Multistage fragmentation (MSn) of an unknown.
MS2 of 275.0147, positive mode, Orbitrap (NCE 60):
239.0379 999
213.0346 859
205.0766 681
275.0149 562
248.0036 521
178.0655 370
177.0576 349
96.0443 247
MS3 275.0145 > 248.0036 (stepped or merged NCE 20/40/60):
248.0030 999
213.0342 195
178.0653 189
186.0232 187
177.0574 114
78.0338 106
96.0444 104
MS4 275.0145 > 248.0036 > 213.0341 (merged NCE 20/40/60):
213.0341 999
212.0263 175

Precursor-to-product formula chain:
C14H9Cl2N2+ -(CHN)-> C13H8Cl2N+ -(Cl)-> C13H8ClN+
Precursor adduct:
[M+H]+
Molecular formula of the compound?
C14H8Cl2N2
Into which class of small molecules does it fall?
Halobenzenes
Give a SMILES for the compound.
C(#N)C(=Cc1cc(Cl)cc(Cl)c1)c1cccnc1
